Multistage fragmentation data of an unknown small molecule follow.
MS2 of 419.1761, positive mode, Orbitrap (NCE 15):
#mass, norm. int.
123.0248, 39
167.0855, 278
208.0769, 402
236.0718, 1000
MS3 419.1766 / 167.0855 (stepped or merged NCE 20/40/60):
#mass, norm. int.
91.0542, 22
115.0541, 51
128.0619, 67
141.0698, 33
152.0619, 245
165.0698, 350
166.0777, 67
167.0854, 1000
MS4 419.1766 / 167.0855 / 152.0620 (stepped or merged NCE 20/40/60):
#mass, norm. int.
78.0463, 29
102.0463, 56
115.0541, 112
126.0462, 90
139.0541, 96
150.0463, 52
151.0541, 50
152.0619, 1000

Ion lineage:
C25H24FN2O3+, minus C12H13FN2O3 gives C13H11+, minus CH3 gives C12H8+
Q: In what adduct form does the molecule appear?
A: [M+H]+
Q: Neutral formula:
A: C25H23FN2O3
Q: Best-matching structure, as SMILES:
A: c1cccc(-c2ccc(CNC(=O)C3CC(O)CN3C(=O)c3ccc(F)cc3)cc2)c1
